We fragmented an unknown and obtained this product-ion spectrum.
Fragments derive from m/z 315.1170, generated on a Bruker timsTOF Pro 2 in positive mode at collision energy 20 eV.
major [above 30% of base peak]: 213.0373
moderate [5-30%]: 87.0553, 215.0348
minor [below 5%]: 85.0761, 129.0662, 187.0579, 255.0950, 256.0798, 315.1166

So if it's [M+H]+, the molecule itself is 315.1170 - 1.0073 = 314.1097 Da.
Of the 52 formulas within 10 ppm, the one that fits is C17H18N2O2S (+2.6 ppm, RDBE 10).
Given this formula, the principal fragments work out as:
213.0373 C13H9OS+, loss of C4H10N2O
87.0553 C3H7N2O+, loss of C14H12OS
85.0761 C4H9N2+, loss of C13H10O2S
Candidate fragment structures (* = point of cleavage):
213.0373 *C(=O)c1cc2c(s1)-c1ccccc1CC2
Hence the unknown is s1c(C(=O)NCCNC(C)=O)cc2c1-c1ccccc1CC2, corresponding to C17H18N2O2S.
Caveat: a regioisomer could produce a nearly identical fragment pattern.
